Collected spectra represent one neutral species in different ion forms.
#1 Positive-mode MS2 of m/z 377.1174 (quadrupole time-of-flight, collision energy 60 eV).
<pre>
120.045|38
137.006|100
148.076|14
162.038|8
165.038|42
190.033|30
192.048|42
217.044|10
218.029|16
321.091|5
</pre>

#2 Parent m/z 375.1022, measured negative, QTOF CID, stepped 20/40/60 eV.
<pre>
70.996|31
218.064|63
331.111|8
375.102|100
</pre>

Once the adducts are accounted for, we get 376.1101 from 377.1174 as [M+H]+; 376.1095 from 375.1022 as [M-H]-.
Formula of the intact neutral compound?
C18H20N2O5S
What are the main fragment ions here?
from the [M-H]- precursor, 331.111 C17H19N2O3S-, 218.064 C12H12NOS-
Output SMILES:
c1(-c2nc(C)c(C(=O)N3CCOC(C(=O)O)C3)s2)ccc(OCC)cc1
Compound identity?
4-[2-(4-ethoxyphenyl)-4-methyl-1,3-thiazole-5-carbonyl]morpholine-2-carboxylic acid
